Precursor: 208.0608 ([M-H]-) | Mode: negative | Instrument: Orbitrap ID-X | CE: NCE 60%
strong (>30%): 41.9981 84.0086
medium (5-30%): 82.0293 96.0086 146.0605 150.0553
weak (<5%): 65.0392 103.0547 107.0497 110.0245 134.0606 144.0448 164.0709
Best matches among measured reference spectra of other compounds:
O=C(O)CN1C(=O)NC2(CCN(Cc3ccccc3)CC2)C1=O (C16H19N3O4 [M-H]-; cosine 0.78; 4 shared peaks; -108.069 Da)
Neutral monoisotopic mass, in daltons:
209.0688
Provide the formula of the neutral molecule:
C10H11NO4
Q: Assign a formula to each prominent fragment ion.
150.0553 C8H8NO2-; 146.0605 C9H8NO-; 144.0448 C9H6NO-; 107.0497 C7H7O-; 96.0086 C4H2NO2-; 84.0086 C3H2NO2-; 82.0293 C4H4NO-; 41.9981 CNO-
Which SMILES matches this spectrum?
O=C(O)CN1C(=O)C2CC=CCC2C1=O
